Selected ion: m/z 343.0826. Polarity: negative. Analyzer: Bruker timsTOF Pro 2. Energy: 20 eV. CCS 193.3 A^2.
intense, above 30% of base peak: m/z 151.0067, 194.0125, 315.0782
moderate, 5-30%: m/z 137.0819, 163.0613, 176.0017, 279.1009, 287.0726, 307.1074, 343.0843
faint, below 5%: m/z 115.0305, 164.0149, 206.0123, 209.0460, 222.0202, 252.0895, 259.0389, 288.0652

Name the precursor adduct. [M-H]-. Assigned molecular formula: C14H13ClN8O. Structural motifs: amide, benzene ring, aryl chloride. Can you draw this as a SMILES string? O=C(NCc1nc(C2CC2)n[nH]1)c1ccc(-n2cnnn2)cc1Cl.
